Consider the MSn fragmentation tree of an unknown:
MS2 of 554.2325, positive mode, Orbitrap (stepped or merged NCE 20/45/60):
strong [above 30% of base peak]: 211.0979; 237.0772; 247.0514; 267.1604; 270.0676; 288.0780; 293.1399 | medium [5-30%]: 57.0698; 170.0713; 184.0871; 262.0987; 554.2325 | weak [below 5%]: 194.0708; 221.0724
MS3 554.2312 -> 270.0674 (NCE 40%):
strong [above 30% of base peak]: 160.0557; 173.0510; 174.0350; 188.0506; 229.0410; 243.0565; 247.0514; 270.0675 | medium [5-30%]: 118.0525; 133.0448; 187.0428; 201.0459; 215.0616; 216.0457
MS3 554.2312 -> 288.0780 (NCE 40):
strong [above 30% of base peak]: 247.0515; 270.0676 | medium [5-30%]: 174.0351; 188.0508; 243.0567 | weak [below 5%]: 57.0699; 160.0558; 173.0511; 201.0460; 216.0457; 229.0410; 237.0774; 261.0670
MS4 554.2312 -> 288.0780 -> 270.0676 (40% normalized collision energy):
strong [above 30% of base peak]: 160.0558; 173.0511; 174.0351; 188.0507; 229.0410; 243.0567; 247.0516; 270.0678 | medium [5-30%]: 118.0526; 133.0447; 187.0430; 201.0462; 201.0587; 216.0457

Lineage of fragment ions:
C30H29FN7O3+ -(C16H20N4O)-> C14H9FN3O2+
C30H29FN7O3+ -(C16H18N4)-> C14H11FN3O3+ -(H2O)-> C14H9FN3O2+
{"adduct": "[M+H]+", "formula": "C30H28FN7O3", "class": "Organic oxygen compounds > Organooxygen compounds > Ethers", "smiles": "CNC(=O)c1cc(Oc2ccc(NC(=O)Nc3cc(C(C)(C)C)nn3-c3ccc4ncccc4c3)c(F)c2)ccn1", "name": "Rebastinib"}
